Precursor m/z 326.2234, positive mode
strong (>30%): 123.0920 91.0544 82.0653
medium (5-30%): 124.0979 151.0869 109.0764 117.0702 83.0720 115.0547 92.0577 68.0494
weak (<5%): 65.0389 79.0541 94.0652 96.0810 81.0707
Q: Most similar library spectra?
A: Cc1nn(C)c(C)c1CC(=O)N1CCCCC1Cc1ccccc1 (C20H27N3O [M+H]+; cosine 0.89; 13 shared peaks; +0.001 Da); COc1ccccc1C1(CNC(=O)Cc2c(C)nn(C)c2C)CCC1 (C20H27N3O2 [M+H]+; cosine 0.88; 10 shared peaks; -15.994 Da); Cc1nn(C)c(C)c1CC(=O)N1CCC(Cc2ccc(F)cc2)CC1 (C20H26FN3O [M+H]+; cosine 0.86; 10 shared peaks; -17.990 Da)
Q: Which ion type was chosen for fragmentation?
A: [M+H]+
Q: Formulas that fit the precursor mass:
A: C20H27N3O (+2.2 ppm), C13H24FN9 (+6.9 ppm), C14H32ClN3O3 (+8.9 ppm); 16 CHNOPSFCl formulas within 10 ppm
Q: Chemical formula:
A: C20H27N3O
Q: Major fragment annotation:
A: 151.0869 C8H11N2O+; 123.0920 C7H11N2+; 117.0702 C9H9+; 115.0547 C9H7+; 109.0764 C6H9N2+; 91.0544 C7H7+; 79.0541 C6H7+; 65.0389 C5H5+
Q: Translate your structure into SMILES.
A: c1(C)nn(C)c(C)c1CC(=O)NCC1(c2ccccc2)CCCC1
Q: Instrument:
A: Bruker timsTOF Pro 2
Q: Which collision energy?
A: 60 eV
Q: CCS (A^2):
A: 185.5
